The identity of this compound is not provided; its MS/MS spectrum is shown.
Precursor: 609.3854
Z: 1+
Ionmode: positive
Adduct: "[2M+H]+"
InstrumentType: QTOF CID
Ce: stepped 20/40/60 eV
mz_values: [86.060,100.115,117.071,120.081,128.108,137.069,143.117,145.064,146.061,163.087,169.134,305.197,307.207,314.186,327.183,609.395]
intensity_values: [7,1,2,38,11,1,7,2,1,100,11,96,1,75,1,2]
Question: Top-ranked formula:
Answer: C16H24N4O2
Question: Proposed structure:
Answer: CC(NC(=O)NC1CCCCC1)c1ccc(NC(N)=O)cc1
